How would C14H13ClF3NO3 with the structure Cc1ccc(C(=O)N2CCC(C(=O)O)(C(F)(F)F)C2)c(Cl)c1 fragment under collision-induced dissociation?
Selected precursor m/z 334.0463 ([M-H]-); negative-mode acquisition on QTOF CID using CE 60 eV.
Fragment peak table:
strong (>30%): 66.033 [C4H4N-] 109.026 [C4H4F3-] 68.994 [CF3-]
medium (5-30%): 186.073 116.030 [C5H4F2N-]
Collision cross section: 247.0
